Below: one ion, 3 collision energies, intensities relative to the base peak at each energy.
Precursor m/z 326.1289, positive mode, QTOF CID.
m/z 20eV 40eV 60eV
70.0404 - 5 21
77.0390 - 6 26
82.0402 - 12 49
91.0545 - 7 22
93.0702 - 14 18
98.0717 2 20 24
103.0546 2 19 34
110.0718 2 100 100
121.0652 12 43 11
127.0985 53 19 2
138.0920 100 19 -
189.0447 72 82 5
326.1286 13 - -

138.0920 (C8H12NO+) dominates at low energy and 110.0718 (C5H8N3+) at high energy.
- Which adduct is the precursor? [M+H]+
- Note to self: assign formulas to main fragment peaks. 138.0920 C8H12NO+; 127.0985 C5H11N4+; 121.0652 C8H9O+; 110.0718 C5H8N3+; 103.0546 C8H7+; 98.0717 C4H8N3+; 93.0702 C7H9+; 91.0545 C7H7+
- Molecular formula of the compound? C13H19N5O3S
- Structure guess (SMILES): CCn1cnnc1CNS(=O)(=O)N1CCCC1c1ccco1
- Compound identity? N-[(4-ethyl-4H-1,2,4-triazol-3-yl)methyl]-2-(furan-2-yl)pyrrolidine-1-sulfonamide
